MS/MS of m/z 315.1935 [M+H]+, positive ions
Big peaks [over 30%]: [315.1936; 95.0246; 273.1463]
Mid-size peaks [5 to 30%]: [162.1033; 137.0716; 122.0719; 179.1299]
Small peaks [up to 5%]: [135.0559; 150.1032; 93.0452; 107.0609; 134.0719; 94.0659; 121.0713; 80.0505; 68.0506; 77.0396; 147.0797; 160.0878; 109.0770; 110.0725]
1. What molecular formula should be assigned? C16H22N6O
2. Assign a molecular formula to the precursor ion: C16H23N6O+
3. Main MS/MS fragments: 273.1463 C13H17N6O+, 179.1299 C9H15N4+, 162.1033 C9H12N3+, 150.1032 C8H12N3+, 137.0716 C7H9N2O+, 135.0559 C7H7N2O+, 122.0719 C6H8N3+, 95.0246 C4H3N2O+
4. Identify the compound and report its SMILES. CC(C)n1nccc1C(=O)NCc1nnc(C2CC2)n1C1CC1
5. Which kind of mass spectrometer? Bruker timsTOF Pro 2
6. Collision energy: 20/40/60 eV combined
7. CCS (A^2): 182.0
